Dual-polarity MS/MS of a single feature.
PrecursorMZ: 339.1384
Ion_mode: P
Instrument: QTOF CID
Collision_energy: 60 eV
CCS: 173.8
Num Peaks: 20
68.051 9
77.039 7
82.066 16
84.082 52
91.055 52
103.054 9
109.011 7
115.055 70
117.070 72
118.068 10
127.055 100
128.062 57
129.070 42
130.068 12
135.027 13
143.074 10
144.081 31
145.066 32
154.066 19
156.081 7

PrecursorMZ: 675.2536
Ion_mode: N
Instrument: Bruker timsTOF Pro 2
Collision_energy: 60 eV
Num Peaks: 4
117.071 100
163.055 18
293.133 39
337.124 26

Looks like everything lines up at 338.1311 from 339.1384 as [M+H]+; 338.1304 from 675.2536 as [2M-H]- neutral.
Determine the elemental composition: C16H22N2O4S. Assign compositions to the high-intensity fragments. from the [M+H]+ precursor, 128.062 C10H8+; 127.055 C10H7+; 117.070 C9H9+; 115.055 C9H7+; 84.082 C5H10N+. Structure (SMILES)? CC1CCN(S(=O)(=O)N2CC(C(=O)O)C(c3ccccc3)C2)C1.
